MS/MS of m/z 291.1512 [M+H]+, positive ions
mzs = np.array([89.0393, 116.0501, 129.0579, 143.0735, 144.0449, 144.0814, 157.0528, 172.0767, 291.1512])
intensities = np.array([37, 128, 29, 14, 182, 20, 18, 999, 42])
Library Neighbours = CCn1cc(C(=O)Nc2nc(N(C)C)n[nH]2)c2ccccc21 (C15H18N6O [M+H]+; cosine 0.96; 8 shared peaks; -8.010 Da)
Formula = C16H19FN2O2
Fragments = 144.0449 C9H6NO+; 116.0501 C5H7FNO+; 89.0393 C4H6FO+
Name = [(2S,4S)-1-(1-ethyl-1H-indole-3-carbonyl)-4-fluoropyrrolidin-2-yl]methanol
Smiles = CCn1cc(C(=O)N2CC(F)CC2CO)c2ccccc21
Instrument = Bruker timsTOF Pro 2
Collision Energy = 20/40/60 eV combined
Ccs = 167.9
